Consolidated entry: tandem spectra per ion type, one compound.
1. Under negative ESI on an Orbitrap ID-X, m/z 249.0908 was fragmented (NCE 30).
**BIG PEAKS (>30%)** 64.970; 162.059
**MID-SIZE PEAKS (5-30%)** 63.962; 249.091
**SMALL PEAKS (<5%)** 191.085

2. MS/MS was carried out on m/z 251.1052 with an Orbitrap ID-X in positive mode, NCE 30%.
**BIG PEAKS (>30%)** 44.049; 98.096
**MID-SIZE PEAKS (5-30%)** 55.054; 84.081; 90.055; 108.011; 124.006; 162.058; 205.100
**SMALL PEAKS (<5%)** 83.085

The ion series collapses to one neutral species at 250.0981 from 249.0908 as [M-H]-; 250.0979 from 251.1052 as [M+H]+.
Neutral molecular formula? C9H18N2O4S
Which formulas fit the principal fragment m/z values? from the [M+H]+ precursor, 205.100 C8H17N2O2S+, 162.058 C6H12NO2S+, 98.096 C6H12N+, 84.081 C5H10N+, 44.049 C2H6N+
Enter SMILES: CC1CCCCN1S(=O)(=O)N(C)CC(=O)O
